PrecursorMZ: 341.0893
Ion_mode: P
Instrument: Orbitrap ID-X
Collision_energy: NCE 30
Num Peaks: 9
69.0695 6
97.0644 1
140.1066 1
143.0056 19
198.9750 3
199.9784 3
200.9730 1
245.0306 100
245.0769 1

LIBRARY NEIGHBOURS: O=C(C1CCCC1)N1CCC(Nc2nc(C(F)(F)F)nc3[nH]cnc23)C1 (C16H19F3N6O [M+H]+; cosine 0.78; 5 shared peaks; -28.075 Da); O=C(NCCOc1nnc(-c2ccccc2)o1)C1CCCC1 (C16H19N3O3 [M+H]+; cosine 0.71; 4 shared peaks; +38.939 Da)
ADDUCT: [M+H]+
NEUTRAL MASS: 340.0812
CANDIDATE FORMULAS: C16H18ClFN2OS (+2.3 ppm), C8H16F4N4O4S (-2.4 ppm), C12H17FO10 (+4.3 ppm); 48 CHNOPSFCl formulas within 5 ppm
FORMULA: C16H18ClFN2OS
FRAGMENTS: 245.0306 C10H11ClFN2S+; 143.0056 C7H5ClF+; 69.0695 C5H9+
SMILES: O=C(C1CCCC1)N1CCN=C1SCc1c(F)cccc1Cl
